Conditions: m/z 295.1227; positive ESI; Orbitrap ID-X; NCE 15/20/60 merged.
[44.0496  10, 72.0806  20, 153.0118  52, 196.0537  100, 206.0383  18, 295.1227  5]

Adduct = [M+H]+
Candidate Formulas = C7H17F3N4O5 (+1.1 ppm), C13H18N4O2S (+1.3 ppm), C12H20ClFN2O3 (+2.6 ppm); 17 CHNOPSFCl formulas within 5 ppm
Formula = C13H18N4O2S
Precursor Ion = C13H19N4O2S+
Smiles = CCCC(N)C(=O)N(C)Cc1nc(=O)c2sccc2[nH]1
